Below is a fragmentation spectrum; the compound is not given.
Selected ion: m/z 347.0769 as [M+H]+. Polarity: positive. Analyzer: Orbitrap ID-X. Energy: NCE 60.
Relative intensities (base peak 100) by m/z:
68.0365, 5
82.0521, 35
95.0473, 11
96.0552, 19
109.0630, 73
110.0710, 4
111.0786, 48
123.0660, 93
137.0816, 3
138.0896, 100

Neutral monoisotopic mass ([M+H]+): 347.0769 - 1.0073 = 346.0696 Da
Mass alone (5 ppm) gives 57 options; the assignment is C13H13F3N4O2S, error -4.4 ppm, RDBE 8.
Observed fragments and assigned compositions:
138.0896 C6H10N4+, loss of C7H4F3O2S
137.0816 C6H9N4+, loss of C7H5F3O2S
123.0660 C5H7N4+, loss of C8H7F3O2S
110.0710 C5H8N3+, loss of C8H6F3NO2S
109.0630 C5H7N3+, loss of C8H7F3NO2S
96.0552 C4H6N3+, loss of C9H8F3NO2S
95.0473 C4H5N3+, loss of C9H9F3NO2S
Which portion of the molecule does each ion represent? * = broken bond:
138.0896 *Nc1cnc(N(C)C)nc1
137.0816 *Nc1cnc(N(C)C)nc1
96.0552 *Nc1cnc(*)nc1
95.0473 *Nc1cnc(*)nc1
Hence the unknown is CN(C)c1ncc(NS(=O)(=O)c2cccc(C(F)(F)F)c2)cn1, corresponding to C13H13F3N4O2S.
